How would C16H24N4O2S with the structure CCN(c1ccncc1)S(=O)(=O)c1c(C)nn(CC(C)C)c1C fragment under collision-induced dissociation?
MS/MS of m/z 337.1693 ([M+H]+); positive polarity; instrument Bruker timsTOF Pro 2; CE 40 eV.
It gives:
337.170	3	C16H25N4O2S+
215.086	36	C9H15N2O2S+
159.023	26
151.123	7	C9H15N2+
123.092	4	C7H11N2+
121.077	24	C7H9N2+
107.061	100	C6H7N2+
98.097	3
